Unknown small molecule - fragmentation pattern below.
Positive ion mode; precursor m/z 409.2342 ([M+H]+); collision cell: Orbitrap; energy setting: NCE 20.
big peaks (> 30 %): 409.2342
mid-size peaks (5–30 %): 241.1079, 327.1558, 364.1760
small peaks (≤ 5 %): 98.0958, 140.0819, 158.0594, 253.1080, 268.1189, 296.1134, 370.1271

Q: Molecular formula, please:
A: C22H28N6O2
Q: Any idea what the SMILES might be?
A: Cc1cc2nn(CC(=O)N(C)C3CCCCC3)c(=O)n2c(Nc2ccccc2C)n1
